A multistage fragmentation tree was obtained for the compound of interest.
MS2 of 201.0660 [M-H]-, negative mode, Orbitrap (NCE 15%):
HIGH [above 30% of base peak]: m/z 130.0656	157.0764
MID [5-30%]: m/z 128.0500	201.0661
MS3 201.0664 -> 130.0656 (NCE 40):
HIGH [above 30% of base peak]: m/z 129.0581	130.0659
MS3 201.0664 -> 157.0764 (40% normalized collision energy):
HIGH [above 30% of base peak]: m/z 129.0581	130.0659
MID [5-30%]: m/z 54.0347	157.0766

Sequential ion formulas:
C11H9N2O2- -(CO2)-> C10H9N2-
Q: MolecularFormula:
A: C11H10N2O2
Q: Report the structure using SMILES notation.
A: O=C(O)Cc1cnn(-c2ccccc2)c1
